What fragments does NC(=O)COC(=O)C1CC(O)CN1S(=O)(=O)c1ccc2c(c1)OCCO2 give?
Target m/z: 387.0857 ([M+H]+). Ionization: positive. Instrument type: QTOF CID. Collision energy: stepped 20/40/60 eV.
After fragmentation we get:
tall [>30%]: 284.059 [C12H14NO5S+] 135.045 [C8H7O2+] 199.007 [C8H7O4S+] 107.013 [C6H3O2+]. medium [5-30%]: 151.039 286.057 171.077 [C7H11N2O3+] 163.050.
Ion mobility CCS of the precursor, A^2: 183.6
